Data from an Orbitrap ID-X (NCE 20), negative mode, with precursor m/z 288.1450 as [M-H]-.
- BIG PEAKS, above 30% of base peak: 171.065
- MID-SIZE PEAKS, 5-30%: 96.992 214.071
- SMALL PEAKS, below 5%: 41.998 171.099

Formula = C13H23NO6
Groups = carboxylic acid, ester, carbamate
Smiles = CC(C)(C)OC(=O)CC(NC(=O)OC(C)(C)C)C(=O)O
Name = BOC-D-ASP(OTBU)-OH
